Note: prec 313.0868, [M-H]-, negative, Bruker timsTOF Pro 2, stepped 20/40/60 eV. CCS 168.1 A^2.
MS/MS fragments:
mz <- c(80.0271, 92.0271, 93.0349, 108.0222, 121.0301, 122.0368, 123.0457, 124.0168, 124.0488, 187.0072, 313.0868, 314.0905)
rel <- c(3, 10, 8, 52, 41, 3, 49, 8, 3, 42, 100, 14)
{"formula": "C13H18N2O5S", "smiles": "COc1cccc(O)c1S(=O)(=O)N1CC(NC2COC2)C1"}
